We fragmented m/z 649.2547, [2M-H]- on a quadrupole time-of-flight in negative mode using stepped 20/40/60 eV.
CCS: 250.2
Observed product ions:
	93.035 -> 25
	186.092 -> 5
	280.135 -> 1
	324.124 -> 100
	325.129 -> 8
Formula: C19H19NO4
Groups: carboxylic acid; amide; benzene ring; pyrrolidine
Name: (2R)-1-[4-(phenoxymethyl)benzoyl]pyrrolidine-2-carboxylic acid
Smiles: O=C(O)C1CCCN1C(=O)c1ccc(COc2ccccc2)cc1
